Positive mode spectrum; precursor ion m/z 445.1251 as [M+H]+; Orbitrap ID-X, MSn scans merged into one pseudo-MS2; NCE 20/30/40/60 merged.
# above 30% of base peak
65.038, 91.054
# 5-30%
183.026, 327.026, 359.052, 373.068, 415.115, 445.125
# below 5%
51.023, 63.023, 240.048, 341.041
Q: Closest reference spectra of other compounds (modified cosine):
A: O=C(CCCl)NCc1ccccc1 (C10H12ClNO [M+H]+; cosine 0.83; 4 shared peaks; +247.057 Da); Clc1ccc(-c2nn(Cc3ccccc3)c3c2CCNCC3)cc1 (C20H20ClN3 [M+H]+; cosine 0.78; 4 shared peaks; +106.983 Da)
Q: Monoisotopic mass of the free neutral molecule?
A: 444.1177
Q: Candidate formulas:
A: C22H24N2O4S2 (+0.2 ppm), C14H20N8O7S (+0.6 ppm), C12H26Cl2F3N6O2P (-1.3 ppm), C11H19ClF2N10O5 (-4.1 ppm), C26H16N6S (+4.7 ppm); 155 CHNOPSFCl formulas within 5 ppm
Q: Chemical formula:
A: C22H24N2O4S2
Q: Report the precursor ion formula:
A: C22H25N2O4S2+
Q: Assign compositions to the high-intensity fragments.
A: 415.115 C21H23N2O3S2+; 91.054 C7H7+; 65.038 C5H5+
Q: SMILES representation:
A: n1c(SCC(=O)OC)n(Cc2ccccc2)c(=O)c2c3c(sc12)COC(C)(CC)C3
